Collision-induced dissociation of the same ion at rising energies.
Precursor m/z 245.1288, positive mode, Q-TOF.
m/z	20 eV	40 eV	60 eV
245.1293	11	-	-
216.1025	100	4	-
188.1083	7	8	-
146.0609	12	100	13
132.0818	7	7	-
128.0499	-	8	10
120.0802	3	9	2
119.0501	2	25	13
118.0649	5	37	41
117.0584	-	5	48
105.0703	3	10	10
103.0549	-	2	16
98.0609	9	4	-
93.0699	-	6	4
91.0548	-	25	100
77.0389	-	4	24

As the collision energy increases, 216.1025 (C13H14NO2+) gives way to 91.0548 (C7H7+) as the dominant ion.
{"adduct": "[M+H-CH3OH]+", "fragments": "216.1025 C13H14NO2+, 146.0609 C9H8NO+, 128.0499 C9H6N+, 119.0501 C8H7O+, 118.0649 C8H8N+, 117.0584 C8H7N+, 105.0703 C8H9+, 103.0549 C8H7+", "formula": "C15H20N2O3", "smiles": "COCc1ccccc1CNC(=O)C1(C)CNC(=O)C1"}
